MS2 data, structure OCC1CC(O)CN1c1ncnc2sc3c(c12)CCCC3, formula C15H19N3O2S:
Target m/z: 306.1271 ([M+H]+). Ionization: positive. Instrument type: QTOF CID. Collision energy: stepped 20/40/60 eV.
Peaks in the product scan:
306.1286: 100% "C15H20N3O2S+"
231.0618: 13% "C12H11N2OS+"
248.0862: 11% "C12H14N3OS+"
218.0757: 8% "C11H12N3S+"
203.0395: 6%
204.0592: 5% "C10H10N3S+"
207.0610: 4%
230.0758: 4% "C12H12N3S+"
244.0915: 4% "C13H14N3S+"
189.0474: 4% "C10H9N2S+"
206.0756: 4% "C10H12N3S+"
Collision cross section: 170.8
